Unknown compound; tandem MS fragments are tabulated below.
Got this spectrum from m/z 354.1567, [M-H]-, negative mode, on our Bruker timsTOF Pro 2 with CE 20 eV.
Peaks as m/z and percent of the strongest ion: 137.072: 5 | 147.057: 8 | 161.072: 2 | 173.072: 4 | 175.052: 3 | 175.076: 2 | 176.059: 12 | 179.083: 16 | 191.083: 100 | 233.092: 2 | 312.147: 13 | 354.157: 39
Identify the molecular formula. C18H21N5O3
Rings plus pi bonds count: 11
Detected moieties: amide, methoxy, aniline nitrogen, benzene ring, pyrazole
Any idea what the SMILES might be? c1(CNc2cc(OC)ccc2NC(C)=O)cc(-c2cnn(C)c2C)no1
Name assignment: N-[2-({[3-(1,5-dimethyl-1H-pyrazol-4-yl)-1,2-oxazol-5-yl]methyl}amino)-4-methoxyphenyl]acetamide
